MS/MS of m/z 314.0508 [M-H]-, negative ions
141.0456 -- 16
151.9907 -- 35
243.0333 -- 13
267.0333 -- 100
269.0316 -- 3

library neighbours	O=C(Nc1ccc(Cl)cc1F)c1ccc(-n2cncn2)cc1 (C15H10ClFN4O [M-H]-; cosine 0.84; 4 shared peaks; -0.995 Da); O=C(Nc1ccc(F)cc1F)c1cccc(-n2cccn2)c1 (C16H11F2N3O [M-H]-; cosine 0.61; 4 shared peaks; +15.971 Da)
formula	C16H11ClFN3O
fragments	151.9907 C7H3ClNO-; 141.0456 C9H5N2-
smiles	O=C(Nc1ccc(Cl)cc1F)c1ccc(-n2cccn2)cc1
instrument	Bruker timsTOF Pro 2
collision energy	40 eV
ccs	172.7
